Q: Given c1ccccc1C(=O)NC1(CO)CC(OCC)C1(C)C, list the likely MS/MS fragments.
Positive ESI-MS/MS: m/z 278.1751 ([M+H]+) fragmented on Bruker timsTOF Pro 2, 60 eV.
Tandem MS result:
dominant: 77.0388 [C6H5+], 105.0341 [C7H5O+]
intermediate: 94.0659 [C6H8N+]
minor: 91.0546 [C7H7+], 95.0729 [C6H9N+]
